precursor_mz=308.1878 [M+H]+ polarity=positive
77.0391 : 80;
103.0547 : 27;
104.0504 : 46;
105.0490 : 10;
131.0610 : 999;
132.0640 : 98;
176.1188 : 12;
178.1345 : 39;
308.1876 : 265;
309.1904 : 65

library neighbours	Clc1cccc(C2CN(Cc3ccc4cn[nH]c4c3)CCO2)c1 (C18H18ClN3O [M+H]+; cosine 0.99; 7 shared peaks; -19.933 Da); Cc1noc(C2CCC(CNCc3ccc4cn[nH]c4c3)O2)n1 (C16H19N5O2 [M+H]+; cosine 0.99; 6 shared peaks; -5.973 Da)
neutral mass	307.1797
formula	C18H21N5
groups	tertiary amine, benzene ring, pyridine, piperazine, pyrazole
smiles	c1cc(CN2CCN(Cc3ccncc3)CC2)c2[nH]ncc2c1
name	7-({4-[(pyridin-4-yl)methyl]piperazin-1-yl}methyl)-1H-indazole
instrument	Bruker timsTOF Pro 2
collision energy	stepped 20/40/60 eV
ccs	177.6
